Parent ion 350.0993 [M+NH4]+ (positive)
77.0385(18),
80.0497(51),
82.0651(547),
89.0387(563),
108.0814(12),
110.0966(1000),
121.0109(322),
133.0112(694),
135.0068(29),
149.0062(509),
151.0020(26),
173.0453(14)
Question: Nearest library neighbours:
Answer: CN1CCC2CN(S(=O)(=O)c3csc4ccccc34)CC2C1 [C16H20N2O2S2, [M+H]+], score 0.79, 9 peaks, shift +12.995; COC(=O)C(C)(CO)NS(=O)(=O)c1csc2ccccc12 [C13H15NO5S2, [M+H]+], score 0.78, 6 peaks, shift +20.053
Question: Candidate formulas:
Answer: C16H16N2O2S2 (+0.5 ppm), C14H13N4O4P (-5.9 ppm), C12H22ClFO3S2 (-8.5 ppm), C9H17ClN2O9 (+9.7 ppm); 99 CHNOPSFCl formulas within 10 ppm
Question: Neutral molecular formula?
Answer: C16H16N2O2S2
Question: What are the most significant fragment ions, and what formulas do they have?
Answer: 133.0112 C8H5S+; 110.0966 C7H12N+; 89.0387 C7H5+; 82.0651 C5H8N+; 80.0497 C5H6N+
Question: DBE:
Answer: 10
Question: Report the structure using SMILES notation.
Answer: C1CCC1(C#N)N(C1CC1)S(=O)(=O)c1csc2ccccc12
Question: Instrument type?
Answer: Bruker timsTOF Pro 2
Question: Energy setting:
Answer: 60 eV
Question: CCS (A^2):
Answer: 179.0
